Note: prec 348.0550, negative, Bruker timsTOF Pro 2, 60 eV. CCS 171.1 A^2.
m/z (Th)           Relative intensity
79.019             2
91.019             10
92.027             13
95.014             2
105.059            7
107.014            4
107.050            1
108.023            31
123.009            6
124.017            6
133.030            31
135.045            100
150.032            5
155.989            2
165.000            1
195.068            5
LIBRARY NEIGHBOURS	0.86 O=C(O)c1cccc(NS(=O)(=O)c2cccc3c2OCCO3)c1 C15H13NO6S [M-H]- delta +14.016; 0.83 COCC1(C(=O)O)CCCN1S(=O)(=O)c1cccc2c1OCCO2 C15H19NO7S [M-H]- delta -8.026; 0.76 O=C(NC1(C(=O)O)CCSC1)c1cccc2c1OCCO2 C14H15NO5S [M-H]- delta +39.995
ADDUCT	[M-H]-
NEUTRAL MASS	349.0620
FORMULA	C16H15NO6S
SMILES	O=C(O)Cc1cccc(NS(=O)(=O)c2cccc3c2OCCO3)c1
